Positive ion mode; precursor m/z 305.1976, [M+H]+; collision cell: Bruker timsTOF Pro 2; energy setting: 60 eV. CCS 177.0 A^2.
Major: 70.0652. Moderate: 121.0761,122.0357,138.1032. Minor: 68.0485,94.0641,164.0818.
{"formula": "C16H24N4O2", "smiles": "CC(C)C(=O)N1CCCC1C(=O)Nc1cnn2c1CCCC2"}
